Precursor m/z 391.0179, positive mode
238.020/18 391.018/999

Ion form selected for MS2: [M+H]+
Monoisotopic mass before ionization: 390.0109
Which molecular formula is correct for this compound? C17H12Cl2N4OS
What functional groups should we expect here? lactam, aniline nitrogen, benzene ring, aryl chloride
Please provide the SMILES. O=C1CN2NC(=S)N(c3ccc(Cl)cc3)C2=CN1c1ccc(Cl)cc1
Which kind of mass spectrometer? Orbitrap ID-X
Collision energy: NCE 20
